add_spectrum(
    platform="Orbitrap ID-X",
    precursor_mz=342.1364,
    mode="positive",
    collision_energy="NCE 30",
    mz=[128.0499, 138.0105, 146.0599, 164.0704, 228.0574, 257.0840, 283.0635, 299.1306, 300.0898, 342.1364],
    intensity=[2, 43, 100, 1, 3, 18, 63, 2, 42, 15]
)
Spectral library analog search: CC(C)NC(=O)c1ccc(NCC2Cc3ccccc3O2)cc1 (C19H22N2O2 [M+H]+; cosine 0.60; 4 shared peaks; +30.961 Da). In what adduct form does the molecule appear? [M+H]+. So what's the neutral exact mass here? 341.1295. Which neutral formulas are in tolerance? C19H20ClN3O (-1.1 ppm), C17H24FNOS2 (+2.3 ppm), C20H15N5O (+4.3 ppm), C16H20FNO6 (+4.9 ppm); 25 CHNOPSFCl formulas within 5 ppm. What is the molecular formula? C19H20ClN3O. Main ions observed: 283.0635 C16H12ClN2O+, 146.0599 C9H8NO+, 138.0105 C7H5ClN+. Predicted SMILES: CC(C)NC(=O)N1CC(c2ccccc2)C(c2ccc(Cl)cc2)=N1.
